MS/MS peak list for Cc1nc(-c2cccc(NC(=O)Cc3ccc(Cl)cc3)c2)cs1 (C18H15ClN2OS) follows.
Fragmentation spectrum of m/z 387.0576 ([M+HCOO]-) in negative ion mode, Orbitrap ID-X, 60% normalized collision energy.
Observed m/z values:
over 30%: 44.9977	125.0158. 5 to 30%: 150.9950. up to 5%: 174.0015	189.0483.
